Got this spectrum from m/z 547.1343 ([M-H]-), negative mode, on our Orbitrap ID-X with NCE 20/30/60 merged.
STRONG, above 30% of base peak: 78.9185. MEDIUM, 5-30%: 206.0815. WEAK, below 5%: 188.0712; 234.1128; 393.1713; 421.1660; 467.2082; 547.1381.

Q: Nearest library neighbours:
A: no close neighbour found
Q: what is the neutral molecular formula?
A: C28H29BrN4O3
Q: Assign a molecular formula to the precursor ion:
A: C28H28BrN4O3-
Q: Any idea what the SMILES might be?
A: CCOC(=O)C(Cc1ccc(Nc2nccc3ccncc23)cc1)NC1=C(Br)C(=O)C12CCCCC2
Q: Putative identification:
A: Zaurategrast ethyl ester
